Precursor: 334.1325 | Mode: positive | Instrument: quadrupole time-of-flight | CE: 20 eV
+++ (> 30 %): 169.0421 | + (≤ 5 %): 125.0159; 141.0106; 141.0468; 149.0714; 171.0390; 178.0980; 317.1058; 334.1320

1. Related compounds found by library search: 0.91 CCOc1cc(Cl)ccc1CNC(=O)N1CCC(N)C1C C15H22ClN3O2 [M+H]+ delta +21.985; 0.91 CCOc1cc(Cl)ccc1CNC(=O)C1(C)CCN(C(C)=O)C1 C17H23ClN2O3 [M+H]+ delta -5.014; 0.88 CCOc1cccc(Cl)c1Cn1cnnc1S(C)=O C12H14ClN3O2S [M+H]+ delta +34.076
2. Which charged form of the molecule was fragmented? [M+H]+
3. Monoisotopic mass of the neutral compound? 333.1244
4. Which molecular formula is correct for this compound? C17H20ClN3O2
5. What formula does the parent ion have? C17H21ClN3O2+
6. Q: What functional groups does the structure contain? amide, benzene ring, pyrazole, aryl chloride
7. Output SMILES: c1cc(CNC(=O)c2cc(C3CC3)n(C)n2)c(OCC)cc1Cl
